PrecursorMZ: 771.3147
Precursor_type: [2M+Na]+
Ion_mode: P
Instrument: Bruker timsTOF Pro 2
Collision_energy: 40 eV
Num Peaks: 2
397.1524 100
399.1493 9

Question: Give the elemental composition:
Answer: C18H23ClN6O
